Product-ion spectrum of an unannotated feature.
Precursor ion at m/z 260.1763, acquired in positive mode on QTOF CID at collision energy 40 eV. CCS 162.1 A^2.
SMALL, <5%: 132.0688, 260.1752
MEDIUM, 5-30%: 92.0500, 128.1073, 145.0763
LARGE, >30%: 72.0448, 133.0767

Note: [M+H]+ assumed; M = 260.1763 - 1.0073 = 259.1690 Da.
The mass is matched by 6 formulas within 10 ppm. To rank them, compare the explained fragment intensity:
C15H21N3O +2.2 ppm, 100%
C13H26NO2P -4.2 ppm, 97%
C14H26ClNO -4.9 ppm, 94%
C12H22FN3O2 -2.2 ppm, 59%
C8H18FN9 +8.1 ppm, 18%
The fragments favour C15H21N3O (+2.2 ppm; RDBE 7).
Fragment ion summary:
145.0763 C9H9N2+, loss of C6H13NO
133.0767 C8H9N2+, loss of C7H13NO
128.1073 C7H14NO+, loss of C8H8N2
92.0500 C6H6N+, loss of C9H16N2O
72.0448 C3H6NO+, loss of C12H16N2
The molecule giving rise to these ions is CCC(C)NC(=O)CCn1c(C)nc2ccccc21 (C15H21N3O).
